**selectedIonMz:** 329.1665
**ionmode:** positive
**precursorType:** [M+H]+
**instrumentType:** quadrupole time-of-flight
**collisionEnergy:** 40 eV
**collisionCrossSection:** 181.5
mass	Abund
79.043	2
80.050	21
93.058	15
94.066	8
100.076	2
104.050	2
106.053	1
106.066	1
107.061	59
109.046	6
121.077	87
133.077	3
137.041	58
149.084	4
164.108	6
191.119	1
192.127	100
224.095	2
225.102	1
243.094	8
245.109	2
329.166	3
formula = C19H21FN2O2
smiles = c1cc(CN(CC2CCCO2)C(=O)c2ccc(C)cc2F)ccn1
